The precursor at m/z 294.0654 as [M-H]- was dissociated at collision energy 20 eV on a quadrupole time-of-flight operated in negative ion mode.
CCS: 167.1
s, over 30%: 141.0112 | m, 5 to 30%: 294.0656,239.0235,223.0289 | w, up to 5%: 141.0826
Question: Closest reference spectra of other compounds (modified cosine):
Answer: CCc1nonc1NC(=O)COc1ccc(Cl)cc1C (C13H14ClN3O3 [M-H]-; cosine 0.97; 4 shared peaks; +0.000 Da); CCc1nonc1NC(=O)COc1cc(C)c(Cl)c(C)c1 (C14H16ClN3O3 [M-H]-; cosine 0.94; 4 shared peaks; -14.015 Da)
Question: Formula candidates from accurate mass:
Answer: C6H13F4N5O2S (+0.2 ppm), C13H14ClN3O3 (+1.0 ppm), C12H14N3O4P (+1.6 ppm), C11H19ClNO4P (-4.6 ppm); 43 CHNOPSFCl formulas within 10 ppm
Question: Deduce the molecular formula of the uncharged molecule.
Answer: C13H14ClN3O3
Question: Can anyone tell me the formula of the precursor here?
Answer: C13H13ClN3O3-
Question: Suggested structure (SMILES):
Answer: Clc1ccc(OCC(=O)Nc2nonc2CC)cc1C
